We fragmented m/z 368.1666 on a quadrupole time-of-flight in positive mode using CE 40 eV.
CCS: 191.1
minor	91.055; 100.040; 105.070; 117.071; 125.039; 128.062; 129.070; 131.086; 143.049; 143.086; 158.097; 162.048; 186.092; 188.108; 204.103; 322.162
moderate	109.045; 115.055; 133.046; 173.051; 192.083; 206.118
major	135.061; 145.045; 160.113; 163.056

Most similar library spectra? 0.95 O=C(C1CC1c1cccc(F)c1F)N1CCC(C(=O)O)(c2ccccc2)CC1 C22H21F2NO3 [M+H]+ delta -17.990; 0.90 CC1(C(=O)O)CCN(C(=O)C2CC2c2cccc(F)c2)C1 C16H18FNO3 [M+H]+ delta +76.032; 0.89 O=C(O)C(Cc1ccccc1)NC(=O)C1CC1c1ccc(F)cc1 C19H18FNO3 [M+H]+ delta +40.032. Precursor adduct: [M+H]+. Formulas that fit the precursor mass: C15H28ClFN3O2P (+0.4 ppm), C22H22FNO3 (+2.6 ppm), C15H19F2N7O2 (+6.8 ppm), C15H27F2N3OS2 (+8.1 ppm); 63 CHNOPSFCl formulas within 10 ppm. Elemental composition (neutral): C22H22FNO3. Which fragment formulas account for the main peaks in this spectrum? 192.083 C11H11FNO+; 163.056 C10H8FO+; 160.113 C11H14N+; 145.045 C10H6F+; 143.086 C11H11+; 135.061 C9H8F+; 133.046 C9H6F+; 109.045 C7H6F+. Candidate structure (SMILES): O=C(C1CC1c1ccc(F)cc1)N1CCC(C(=O)O)(c2ccccc2)CC1.
